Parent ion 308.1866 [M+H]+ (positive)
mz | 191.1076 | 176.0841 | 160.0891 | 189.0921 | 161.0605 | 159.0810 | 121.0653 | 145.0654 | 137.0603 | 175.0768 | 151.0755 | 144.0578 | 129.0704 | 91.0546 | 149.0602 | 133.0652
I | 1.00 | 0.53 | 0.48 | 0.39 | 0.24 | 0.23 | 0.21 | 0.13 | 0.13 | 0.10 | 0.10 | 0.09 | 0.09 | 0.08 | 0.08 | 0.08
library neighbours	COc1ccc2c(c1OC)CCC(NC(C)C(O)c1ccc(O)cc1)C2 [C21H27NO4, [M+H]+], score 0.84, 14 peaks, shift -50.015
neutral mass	307.1784
candidate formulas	C10H22F5N5 (-0.7 ppm), C17H25NO4 (+3.1 ppm), C14H29NO4S (-7.8 ppm), C12H23F2N5O2 (-8.7 ppm); 15 CHNOPSFCl formulas within 10 ppm
formula	C17H25NO4
fragments	191.1076 C12H15O2+, 176.0841 C11H12O2+, 160.0891 C11H12O+
groups	amide, alcohol, methoxy, benzene ring
smiles	COc1cc(CC2CN(C(=O)C(O)C(C)C)C2)cc(OC)c1
instrument	Bruker timsTOF Pro 2
collision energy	40 eV
ccs	167.2
